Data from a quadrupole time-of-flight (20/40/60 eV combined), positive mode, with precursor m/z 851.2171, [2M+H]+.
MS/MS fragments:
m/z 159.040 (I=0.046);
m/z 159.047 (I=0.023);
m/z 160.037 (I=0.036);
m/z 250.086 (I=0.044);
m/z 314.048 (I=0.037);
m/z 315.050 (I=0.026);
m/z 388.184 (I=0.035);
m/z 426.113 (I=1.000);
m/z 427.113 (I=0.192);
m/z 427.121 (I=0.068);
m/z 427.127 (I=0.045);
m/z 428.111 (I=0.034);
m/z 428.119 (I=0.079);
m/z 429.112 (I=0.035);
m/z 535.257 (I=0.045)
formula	C21H19N3O5S
smiles	c1(S(=O)(=O)Nc2onc(C)c2C)ccc(NC(=O)c2oc3ccccc3c2C)cc1
name	N-{4-[(3,4-dimethyl-1,2-oxazol-5-yl)sulfamoyl]phenyl}-3-methyl-1-benzofuran-2-carboxamide
